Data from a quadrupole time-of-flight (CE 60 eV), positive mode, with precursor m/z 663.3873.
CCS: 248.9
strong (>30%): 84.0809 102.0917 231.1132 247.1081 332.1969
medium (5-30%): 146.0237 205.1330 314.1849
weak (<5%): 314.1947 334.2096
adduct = [2M+H]+
formula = C18H25N3O3
fragments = 332.1969 C18H26N3O3+, 314.1849 C18H24N3O2+, 247.1081 C13H15N2O3+, 231.1132 C13H15N2O2+, 205.1330 C12H17N2O+, 146.0237 C8H4NO2+, 102.0917 C5H12NO+, 84.0809 C5H10N+
smiles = O=C(Nc1cccc(C(=O)N2CCCCC2)c1)N1CCCC(O)C1
